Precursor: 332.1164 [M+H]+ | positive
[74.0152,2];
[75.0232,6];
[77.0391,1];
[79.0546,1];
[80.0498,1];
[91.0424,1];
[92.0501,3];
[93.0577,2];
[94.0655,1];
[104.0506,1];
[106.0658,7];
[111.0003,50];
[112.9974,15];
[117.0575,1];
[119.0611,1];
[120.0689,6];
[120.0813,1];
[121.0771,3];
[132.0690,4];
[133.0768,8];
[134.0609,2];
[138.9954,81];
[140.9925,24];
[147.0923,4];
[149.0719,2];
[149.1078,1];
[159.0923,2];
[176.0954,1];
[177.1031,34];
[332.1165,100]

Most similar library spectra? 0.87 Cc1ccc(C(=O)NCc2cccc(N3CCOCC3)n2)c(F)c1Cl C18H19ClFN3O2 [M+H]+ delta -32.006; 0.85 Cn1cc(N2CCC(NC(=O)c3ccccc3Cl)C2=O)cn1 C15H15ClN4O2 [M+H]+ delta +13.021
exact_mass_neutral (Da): 331.1088
Formulas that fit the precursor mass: C17H18ClN3O2 (+1.1 ppm), C9H15FN9O2P (+6.3 ppm), C11H23Cl2N3O4 (+7.7 ppm), C18H21NOS2 (+8.1 ppm); 59 CHNOPSFCl formulas within 10 ppm
Which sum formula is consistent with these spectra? C17H18ClN3O2
Fragment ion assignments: 177.1031 C10H13N2O+, 138.9954 C7H4ClO+, 133.0768 C8H9N2+, 111.0003 C6H4Cl+, 106.0658 C7H8N+
Which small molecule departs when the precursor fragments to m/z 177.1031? C7H6ClNO
What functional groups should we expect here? amide, benzene ring, pyridine, morpholine, aryl chloride
Suggested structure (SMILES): O=C(NCc1cccc(N2CCOCC2)n1)c1ccc(Cl)cc1
Instrument: Bruker timsTOF Pro 2
Which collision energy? 20/40/60 eV combined
Collision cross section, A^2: 179.3
